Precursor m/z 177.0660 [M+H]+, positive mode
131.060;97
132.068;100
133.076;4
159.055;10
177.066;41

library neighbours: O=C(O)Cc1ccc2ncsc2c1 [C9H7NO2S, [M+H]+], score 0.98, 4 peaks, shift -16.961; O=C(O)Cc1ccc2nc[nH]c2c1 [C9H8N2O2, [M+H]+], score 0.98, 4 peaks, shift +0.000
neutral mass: 176.0586
formula: C9H8N2O2
fragments: 159.055 C9H7N2O+; 132.068 C8H8N2+; 131.060 C8H7N2+
rdbe: 7
groups: carboxylic acid, pyridine
smiles: O=C(O)Cc1c[nH]c2cnccc12
instrument: Orbitrap ID-X
collision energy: 45% (normalized)
